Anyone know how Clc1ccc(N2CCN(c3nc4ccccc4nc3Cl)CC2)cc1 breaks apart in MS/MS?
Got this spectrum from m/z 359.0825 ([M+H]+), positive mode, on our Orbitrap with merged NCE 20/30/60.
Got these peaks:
359.0823	65	C18H17Cl2N4+
206.0481	100	C10H9ClN3+
180.0576	2	C10H11ClN+
179.0373	3	C9H8ClN2+
170.0714	10	C10H8N3+
154.0418	10	C8H9ClN+
147.0553	16
143.0605	4	C9H7N2+
129.0448	12	C8H5N2+
119.0729	20	C8H9N+
118.0651	10	C8H8N+
